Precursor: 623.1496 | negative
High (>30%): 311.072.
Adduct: [2M-H]-
Formula: C13H16N2O5S
Instrument: Bruker timsTOF Pro 2
Collision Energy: 20 eV
Ccs: 229.6
